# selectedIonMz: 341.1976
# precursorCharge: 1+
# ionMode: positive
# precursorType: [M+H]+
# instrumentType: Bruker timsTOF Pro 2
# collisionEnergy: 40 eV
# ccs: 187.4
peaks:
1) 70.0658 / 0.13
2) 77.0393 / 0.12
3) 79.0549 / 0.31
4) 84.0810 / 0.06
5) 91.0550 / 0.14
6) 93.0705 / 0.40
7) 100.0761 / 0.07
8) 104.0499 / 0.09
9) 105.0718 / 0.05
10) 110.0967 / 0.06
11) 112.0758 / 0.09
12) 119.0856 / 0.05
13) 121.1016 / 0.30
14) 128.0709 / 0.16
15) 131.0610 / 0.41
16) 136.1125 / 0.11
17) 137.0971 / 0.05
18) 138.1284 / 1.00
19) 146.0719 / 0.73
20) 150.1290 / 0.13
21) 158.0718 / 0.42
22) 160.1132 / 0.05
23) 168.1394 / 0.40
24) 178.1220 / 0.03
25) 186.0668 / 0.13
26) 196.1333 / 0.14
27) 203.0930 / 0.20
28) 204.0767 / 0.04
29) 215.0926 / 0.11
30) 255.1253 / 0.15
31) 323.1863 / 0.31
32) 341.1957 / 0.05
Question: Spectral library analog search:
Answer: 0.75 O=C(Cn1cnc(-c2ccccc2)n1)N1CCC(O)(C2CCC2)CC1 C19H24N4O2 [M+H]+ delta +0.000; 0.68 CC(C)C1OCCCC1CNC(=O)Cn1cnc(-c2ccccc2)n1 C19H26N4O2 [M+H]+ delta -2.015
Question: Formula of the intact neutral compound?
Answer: C19H24N4O2
Question: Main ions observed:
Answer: 158.0718 C9H8N3+, 146.0719 C8H8N3+, 138.1284 C9H16N+
Question: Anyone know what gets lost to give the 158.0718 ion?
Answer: C10H17NO2
Question: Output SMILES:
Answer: O=C(Cn1cnc(-c2ccccc2)n1)N1CCCC1C1CCCC1O
